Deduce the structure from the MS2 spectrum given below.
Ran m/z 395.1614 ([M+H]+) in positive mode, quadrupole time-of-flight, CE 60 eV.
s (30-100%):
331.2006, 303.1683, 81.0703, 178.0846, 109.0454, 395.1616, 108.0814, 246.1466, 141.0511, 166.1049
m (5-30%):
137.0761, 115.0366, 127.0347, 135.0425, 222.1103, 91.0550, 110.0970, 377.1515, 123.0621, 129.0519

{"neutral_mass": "394.1538", "precursor_ion": "C17H26F3N2O3S+", "fragments": "377.1515 C17H24F3N2O2S+, 222.1103 C10H15F3NO+, 178.0846 C8H11F3N+, 141.0511 C8H7F2+, 135.0425 C6H6F3+, 127.0347 C7H5F2+, 110.0970 C7H12N+, 81.0703 C6H9+", "neutral_losses": "H2O (water) to 377.1515", "formula": "C17H25F3N2O3S", "rdbe": "5", "groups": "nitrile; sulfonamide; piperidine; trifluoromethyl", "smiles": "C(#N)C1(CS(=O)(=O)N2CCC(C(F)(F)F)C3(CCOCC3)C2)CCCC1"}
